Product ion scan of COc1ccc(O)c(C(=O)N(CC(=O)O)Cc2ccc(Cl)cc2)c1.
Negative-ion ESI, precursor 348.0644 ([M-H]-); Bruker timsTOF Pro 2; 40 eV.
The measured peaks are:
Product m/z	Int.	annotation
108.022	26
125.016	8	C7H6Cl-
136.017	8
152.012	12
160.040	4	C9H6NO2-
163.027	10	C8H5NO3-
164.035	17	C8H6NO3-
167.036	10
198.033	52	C9H9ClNO2-
214.019	7
253.075	10	C15H11NO3-
256.017	48	C14H7ClNO2-
271.041	28
272.049	100	C15H11ClNO2-
288.045	44	C15H11ClNO3-
289.052	36	C15H12ClNO3-
CCS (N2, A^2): 182.2
